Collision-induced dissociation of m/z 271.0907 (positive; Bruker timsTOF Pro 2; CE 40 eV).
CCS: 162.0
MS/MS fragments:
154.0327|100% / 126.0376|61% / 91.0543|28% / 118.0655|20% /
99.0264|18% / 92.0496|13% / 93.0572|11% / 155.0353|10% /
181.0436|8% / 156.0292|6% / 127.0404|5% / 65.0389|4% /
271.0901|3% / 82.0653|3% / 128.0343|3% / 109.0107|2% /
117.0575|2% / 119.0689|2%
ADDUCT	[M+H]+
CANDIDATE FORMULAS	C10H17F2O4P (+0.6 ppm), C15H14N2OS (+2.7 ppm), C20H11F (-3.9 ppm), C17H12F2O (-8.1 ppm), C8H11FN8S (+8.4 ppm); 30 CHNOPSFCl formulas within 10 ppm
FORMULA	C15H14N2OS
SMILES	Cc1ccccc1Oc1ncnc2sc(C)c(C)c12
NAME	5,6-dimethyl-4-(2-methylphenoxy)thieno[2,3-d]pyrimidine
